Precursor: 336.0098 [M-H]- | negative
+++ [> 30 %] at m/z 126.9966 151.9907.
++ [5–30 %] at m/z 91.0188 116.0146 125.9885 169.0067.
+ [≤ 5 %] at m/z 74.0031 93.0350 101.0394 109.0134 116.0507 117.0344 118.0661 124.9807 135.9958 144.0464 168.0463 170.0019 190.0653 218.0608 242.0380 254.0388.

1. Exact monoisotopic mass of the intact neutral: 337.0176
2. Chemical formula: C15H12ClNO4S
3. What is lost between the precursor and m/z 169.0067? C7H5NO2S
4. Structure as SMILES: O=C(NC1CS(=O)(=O)c2ccccc21)c1cc(Cl)ccc1O
5. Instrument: Bruker timsTOF Pro 2
6. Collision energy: 60 eV
7. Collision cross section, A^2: 174.0
